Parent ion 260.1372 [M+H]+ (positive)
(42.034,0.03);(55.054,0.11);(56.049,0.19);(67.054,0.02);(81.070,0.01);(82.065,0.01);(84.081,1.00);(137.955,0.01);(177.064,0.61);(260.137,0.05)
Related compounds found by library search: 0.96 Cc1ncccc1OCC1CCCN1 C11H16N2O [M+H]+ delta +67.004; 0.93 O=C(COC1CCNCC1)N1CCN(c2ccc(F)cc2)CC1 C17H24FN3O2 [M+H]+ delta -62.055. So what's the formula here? C12H16F3N3. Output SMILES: c1(C(F)(F)F)cc(N(C)C2CCNCC2)ccn1. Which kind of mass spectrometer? Orbitrap ID-X. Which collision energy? 30% (normalized).
